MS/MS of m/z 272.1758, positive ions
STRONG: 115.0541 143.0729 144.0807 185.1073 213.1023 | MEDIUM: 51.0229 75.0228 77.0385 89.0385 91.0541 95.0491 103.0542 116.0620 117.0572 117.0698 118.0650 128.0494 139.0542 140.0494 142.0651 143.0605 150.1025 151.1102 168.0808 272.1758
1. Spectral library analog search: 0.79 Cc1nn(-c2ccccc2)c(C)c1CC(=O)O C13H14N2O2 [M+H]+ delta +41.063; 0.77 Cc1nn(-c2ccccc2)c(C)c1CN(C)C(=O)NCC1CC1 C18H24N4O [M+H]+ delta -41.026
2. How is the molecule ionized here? [M+H]+
3. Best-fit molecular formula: C16H21N3O
4. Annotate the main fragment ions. 213.1023 C13H13N2O+; 185.1073 C12H13N2+; 168.0808 C12H10N+; 151.1102 C8H13N3+; 150.1025 C8H12N3+; 142.0651 C10H8N+; 140.0494 C10H6N+; 77.0385 C6H5+
5. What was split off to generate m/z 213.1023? C3H9N
6. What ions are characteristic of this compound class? 77.0385 = phenyl
7. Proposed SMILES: Cc1nn(-c2ccccc2)c(C)c1CC(=O)NC(C)C
8. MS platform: Orbitrap ID-X, MSn scans merged into one pseudo-MS2
9. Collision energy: NCE 20/40/45/60 merged
